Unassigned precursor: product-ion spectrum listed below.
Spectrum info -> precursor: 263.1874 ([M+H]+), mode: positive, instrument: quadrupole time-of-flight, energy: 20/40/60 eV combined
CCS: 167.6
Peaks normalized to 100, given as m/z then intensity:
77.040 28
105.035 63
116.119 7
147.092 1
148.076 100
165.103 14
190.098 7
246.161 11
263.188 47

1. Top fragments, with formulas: 246.161 C14H20N3O+; 190.098 C10H12N3O+; 148.076 C9H10NO+; 105.035 C7H5O+; 77.040 C6H5+
2. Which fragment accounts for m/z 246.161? C14H20N3O+
3. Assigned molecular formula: C14H22N4O
4. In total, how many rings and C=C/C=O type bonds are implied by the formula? 6
5. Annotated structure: CCC(C)NC(N)=NCCNC(=O)c1ccccc1
